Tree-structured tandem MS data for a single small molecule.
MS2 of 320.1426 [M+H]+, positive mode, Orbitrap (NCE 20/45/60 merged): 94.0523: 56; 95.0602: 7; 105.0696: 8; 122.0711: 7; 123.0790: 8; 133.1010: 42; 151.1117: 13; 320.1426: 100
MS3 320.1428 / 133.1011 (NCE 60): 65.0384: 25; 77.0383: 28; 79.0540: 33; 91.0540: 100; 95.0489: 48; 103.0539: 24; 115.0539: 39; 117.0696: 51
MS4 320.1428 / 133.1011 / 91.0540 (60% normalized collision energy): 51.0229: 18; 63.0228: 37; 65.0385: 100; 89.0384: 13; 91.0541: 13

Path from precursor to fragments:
C16H22N3O2S+, minus C6H9N3O2S gives C10H13+, minus C3H6 gives C7H7+
1. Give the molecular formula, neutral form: C16H21N3O2S
2. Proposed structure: Cc1cc(C)c(C)c(S(=O)(=O)N2CCc3nc[nH]c3C2)c1C
3. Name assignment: 5-(2,3,5,6-TETRAMETHYLBENZENESULFONYL)-1H,4H,5H,6H,7H-IMIDAZO[4,5-C]PYRIDINE
